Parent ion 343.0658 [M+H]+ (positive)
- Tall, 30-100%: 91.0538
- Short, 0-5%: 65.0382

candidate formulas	C14H5F3N8 (-1.2 ppm), C24H7FN2 (-2.3 ppm), C18H15ClN2OS (-2.5 ppm), C7H11F5N4O6 (-4.0 ppm), C11H20ClN2O4PS (+4.5 ppm); 61 CHNOPSFCl formulas within 5 ppm
formula	C18H15ClN2OS
fragments	91.0538 C7H7+
diagnostic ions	91.0538 = benzyl/tropylium
smiles	O=c1cnn(Cc2ccccc2)c(Cl)c1SCc1ccccc1
instrument	Orbitrap ID-X
collision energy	NCE 60%
